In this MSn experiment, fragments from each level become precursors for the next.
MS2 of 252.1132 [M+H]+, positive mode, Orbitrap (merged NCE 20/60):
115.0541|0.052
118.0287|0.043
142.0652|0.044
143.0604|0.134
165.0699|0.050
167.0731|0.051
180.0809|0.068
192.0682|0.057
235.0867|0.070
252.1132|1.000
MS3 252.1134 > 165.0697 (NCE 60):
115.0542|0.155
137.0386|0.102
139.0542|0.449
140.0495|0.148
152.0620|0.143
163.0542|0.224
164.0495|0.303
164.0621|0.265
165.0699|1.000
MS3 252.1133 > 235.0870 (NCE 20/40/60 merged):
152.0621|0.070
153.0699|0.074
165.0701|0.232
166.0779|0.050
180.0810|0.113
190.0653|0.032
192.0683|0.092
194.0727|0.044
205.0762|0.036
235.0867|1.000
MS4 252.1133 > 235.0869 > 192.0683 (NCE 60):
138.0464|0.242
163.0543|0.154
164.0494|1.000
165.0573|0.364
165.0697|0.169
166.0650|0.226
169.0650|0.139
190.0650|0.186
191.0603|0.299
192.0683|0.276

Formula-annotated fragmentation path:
C15H14N3O+ -(H3N)-> C15H11N2O+ -(C2H3O)-> C13H8N2+
{"formula": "C15H13N3O", "smiles": "c1cc(C)ccc1-c1cc(-c2ccco2)nc(N)n1"}
